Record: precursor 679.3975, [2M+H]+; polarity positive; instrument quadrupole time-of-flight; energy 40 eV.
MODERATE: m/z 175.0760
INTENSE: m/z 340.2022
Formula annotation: C20H25N3O2. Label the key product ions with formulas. 340.2022 C20H26N3O2+; 175.0760 C11H11O2+. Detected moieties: amide, benzene ring, piperidine, pyrazole. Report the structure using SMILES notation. CC1(C)COc2c(C(=O)N3CCC(c4c[nH]nc4C)CC3)cccc21.
